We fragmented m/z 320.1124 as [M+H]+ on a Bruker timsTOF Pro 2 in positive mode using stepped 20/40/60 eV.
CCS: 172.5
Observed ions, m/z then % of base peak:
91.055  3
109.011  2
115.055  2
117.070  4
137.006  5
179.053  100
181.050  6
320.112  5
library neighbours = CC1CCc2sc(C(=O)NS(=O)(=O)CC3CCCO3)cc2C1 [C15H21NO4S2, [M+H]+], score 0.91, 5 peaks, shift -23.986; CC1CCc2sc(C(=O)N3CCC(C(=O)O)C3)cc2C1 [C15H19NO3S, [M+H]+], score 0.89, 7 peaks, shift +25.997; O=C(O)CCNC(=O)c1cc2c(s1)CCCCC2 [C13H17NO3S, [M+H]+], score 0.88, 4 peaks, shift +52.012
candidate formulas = C17H18FNO2S (+2.8 ppm), C10H23Cl2N3O4 (-4.5 ppm), C20H17NOS (+6.4 ppm); 54 CHNOPSFCl formulas within 10 ppm
formula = C17H18FNO2S
fragments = 137.006 C7H5OS+
rdbe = 9
smiles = COc1cccc(F)c1NC(=O)c1cc2c(s1)CCC(C)C2
